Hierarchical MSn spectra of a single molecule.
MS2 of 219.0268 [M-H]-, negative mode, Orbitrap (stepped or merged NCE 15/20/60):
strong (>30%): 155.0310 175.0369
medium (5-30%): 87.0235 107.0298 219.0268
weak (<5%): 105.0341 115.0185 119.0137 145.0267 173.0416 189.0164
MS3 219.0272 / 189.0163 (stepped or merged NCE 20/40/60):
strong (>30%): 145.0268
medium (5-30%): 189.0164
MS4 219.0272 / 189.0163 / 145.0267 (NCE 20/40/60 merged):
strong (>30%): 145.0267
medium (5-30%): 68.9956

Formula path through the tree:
C9H6F3O3-, minus CH2O gives C8H4F3O2-, minus CO2 gives C7H4F3-
Question: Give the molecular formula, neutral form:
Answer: C9H7F3O3
Question: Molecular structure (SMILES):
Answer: O=C(O)C(O)c1cccc(C(F)(F)F)c1
Question: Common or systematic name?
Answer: 3-(Trifluoromethyl)mandelic acid
